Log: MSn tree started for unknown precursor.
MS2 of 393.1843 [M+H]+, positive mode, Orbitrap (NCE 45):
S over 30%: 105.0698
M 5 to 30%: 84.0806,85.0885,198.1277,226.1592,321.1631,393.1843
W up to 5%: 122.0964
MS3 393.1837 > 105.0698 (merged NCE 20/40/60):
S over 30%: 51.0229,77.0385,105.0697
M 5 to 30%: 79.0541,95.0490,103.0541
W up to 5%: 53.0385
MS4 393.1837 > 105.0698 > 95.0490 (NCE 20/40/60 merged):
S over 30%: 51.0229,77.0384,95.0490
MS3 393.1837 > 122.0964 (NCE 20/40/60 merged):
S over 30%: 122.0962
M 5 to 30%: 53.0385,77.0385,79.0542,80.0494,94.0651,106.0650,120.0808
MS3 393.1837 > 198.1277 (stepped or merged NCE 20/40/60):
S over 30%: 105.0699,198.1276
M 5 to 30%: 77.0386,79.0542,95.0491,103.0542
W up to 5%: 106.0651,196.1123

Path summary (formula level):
C20H29N2O4S+ -(C12H20N2O4S)-> C8H9+
C20H29N2O4S+ -(C12H17NO4S)-> C8H12N+
{"formula": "C20H28N2O4S", "smiles": "c1ccccc1CCS(=O)(=O)N1C2CCC1CC1(C2)CN(C)C(=O)C(C)O1"}
